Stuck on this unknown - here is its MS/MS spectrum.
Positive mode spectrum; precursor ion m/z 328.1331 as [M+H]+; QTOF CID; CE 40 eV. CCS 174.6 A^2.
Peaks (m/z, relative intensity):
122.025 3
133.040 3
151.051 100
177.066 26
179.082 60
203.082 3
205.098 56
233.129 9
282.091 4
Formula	C14H21N3O4S
Smiles	CCOC(=O)c1ccc(N2CCC(NS(C)(=O)=O)CC2)nc1
Name	ethyl 6-(4-methanesulfonamidopiperidin-1-yl)pyridine-3-carboxylate
